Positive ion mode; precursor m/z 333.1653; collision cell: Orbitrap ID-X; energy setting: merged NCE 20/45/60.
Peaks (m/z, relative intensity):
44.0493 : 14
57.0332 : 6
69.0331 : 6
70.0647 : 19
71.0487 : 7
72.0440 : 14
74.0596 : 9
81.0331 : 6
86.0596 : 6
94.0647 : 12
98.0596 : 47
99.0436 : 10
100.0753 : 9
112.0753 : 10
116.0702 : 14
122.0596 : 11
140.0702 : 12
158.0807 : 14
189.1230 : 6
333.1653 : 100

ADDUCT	[M+H]+
PRECURSOR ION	C14H25N2O7+
FRAGMENTS	158.0807 C7H12NO3+, 140.0702 C7H10NO2+, 116.0702 C5H10NO2+, 98.0596 C5H8NO+, 94.0647 C6H8N+, 72.0440 C3H6NO+, 70.0647 C4H8N+, 44.0493 C2H6N+
FORMULA	C14H24N2O7
CLASS	Dioxanes / 1,4-dioxanes
GROUPS	ketone; alcohol; secondary amine
NAME	Spectinomycin
SMILES	CNC1C(O)C(NC)C2OC3(O)C(=O)CC(C)OC3OC2C1O
REPORTED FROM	Streptomyces spectabilis, Streptomyces netropsis, Streptomyces venezuelae
